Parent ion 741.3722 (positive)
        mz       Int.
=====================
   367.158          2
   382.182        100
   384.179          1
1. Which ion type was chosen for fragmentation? [2M+Na]+
2. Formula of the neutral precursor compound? C21H29NO2S
3. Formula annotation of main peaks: 382.182 C21H29NNaO2S+
4. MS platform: Bruker timsTOF Pro 2
5. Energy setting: 60 eV
6. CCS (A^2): 274.4
